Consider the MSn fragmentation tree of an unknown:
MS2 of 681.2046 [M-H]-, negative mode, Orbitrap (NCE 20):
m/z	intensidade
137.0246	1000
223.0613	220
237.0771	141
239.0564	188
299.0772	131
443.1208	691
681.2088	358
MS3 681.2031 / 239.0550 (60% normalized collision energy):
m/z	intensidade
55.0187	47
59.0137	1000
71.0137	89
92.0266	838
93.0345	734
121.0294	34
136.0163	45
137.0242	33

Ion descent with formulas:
C31H37O17-, minus C20H26O11 gives C11H11O6-
- Predicted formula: C31H38O17
- Which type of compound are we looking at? Phenylpropanoids and polyketides > Cinnamic acids and derivatives > Hydroxycinnamic acids and derivatives
- Structure, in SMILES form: COc1cc(C=CC(=O)OC2C(O)C(CO)OC2(CO)OC2OC(COC(=O)c3ccc(O)cc3)C(O)C(O)C2O)cc(OC)c1OC
- Substance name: Tenuifoliside A
